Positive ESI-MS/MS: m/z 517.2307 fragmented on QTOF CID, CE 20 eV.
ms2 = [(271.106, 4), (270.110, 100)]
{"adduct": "[2M+Na]+", "formula": "C14H17NO3"}
